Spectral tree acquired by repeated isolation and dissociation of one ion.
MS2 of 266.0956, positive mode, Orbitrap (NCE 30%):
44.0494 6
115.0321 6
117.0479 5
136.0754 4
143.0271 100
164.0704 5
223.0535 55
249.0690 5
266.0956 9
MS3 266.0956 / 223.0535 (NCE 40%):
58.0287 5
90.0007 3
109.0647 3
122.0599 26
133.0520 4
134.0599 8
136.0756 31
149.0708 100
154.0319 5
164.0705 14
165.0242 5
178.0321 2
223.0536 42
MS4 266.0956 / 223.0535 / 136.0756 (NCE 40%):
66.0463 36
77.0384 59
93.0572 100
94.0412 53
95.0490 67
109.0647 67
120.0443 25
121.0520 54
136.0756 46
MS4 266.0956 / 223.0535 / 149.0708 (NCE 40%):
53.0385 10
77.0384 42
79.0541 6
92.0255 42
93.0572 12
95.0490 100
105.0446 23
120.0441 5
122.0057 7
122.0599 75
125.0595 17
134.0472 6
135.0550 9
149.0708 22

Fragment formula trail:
C12H16N3O2S+, minus C2H5N gives C10H11N2O2S+, minus C2HNOS gives C8H10NO+
Question: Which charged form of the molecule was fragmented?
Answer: [M+H]+
Question: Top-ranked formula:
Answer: C12H15N3O2S
Question: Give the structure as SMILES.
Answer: COc1ccc(NC(=O)CSC2=NCCN2)cc1
Question: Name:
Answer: 2-(4,5-dihydro-1H-imidazol-2-ylsulfanyl)-N-(4-methoxyphenyl)acetamide
